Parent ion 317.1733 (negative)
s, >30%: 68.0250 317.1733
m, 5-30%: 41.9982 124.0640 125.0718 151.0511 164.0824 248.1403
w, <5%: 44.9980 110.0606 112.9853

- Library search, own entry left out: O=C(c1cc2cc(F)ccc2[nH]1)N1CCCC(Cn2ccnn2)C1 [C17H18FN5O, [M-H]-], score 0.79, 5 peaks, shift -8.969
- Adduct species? [M-H]-
- Formula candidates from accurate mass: C17H25F3O2 (-0.3 ppm), C15H22N6O2 (+0.5 ppm), C20H24F2O (+3.3 ppm); 13 CHNOPSFCl formulas within 5 ppm
- Give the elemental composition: C15H22N6O2
- Diagnostic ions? 41.9982 = cyanate
- Proposed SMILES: CC(C)c1cc(NC(=O)N2CCC(Cn3ccnn3)CC2)no1
- Instrument: Orbitrap ID-X, MSn scans merged into one pseudo-MS2
- Collision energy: stepped or merged NCE 20/30/40/60
